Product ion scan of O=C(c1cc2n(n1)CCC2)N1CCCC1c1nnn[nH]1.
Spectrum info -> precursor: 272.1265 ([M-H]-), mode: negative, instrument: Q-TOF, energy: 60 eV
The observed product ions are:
65.0141 12
78.0337 9
79.0304 83
105.0458 57
107.0619 100
Collision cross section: 161.7
